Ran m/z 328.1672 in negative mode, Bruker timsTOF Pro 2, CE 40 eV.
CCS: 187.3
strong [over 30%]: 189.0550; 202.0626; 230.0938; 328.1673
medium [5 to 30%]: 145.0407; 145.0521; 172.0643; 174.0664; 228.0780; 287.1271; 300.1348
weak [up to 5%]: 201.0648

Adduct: [M-H]-
Formula: C18H23N3O3
Fragments: 230.0938 C12H12N3O2-, 228.0780 C12H10N3O2-, 202.0626 C10H8N3O2-
Rdbe: 9
Groups: amide, benzene ring, imidazole
Smiles: CN(C(=O)c1ccc2c(c1)[nH]c(=O)n2C1CC1)C1(C)CCOCC1
